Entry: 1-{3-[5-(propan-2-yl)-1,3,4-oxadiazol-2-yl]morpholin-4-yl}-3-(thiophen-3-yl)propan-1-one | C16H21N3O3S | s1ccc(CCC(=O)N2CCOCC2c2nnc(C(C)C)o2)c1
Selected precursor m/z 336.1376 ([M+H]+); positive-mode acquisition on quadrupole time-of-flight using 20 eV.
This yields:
86.060 100 C4H8NO+
97.012 3 C5H5S+
111.027 6 C6H7S+
113.072 37 C5H9N2O+
139.022 7 C7H7OS+
198.124 96 C9H16N3O2+
224.075 7 C11H14NO2S+
336.138 14 C16H22N3O3S+
